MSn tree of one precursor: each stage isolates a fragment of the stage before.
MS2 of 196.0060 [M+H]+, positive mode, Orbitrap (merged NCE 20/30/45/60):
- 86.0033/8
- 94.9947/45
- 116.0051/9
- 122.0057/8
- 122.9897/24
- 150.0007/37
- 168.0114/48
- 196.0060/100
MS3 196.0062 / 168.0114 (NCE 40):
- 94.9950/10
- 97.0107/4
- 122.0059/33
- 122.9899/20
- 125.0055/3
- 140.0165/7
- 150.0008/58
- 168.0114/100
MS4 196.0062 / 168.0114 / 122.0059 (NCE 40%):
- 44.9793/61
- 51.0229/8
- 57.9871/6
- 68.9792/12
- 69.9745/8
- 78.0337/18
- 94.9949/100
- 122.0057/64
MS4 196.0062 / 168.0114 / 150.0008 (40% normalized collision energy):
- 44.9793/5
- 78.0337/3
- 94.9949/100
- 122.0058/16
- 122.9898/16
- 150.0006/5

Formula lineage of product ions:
C8H6NO3S+, minus CO gives C7H6NO2S+, minus CH2O2 gives C6H4NS+
C8H6NO3S+, minus CO gives C7H6NO2S+, minus H2O gives C7H4NOS+
{"formula": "C8H5NO3S", "smiles": "O=C(O)c1cc2ccsc2c(=O)[nH]1"}
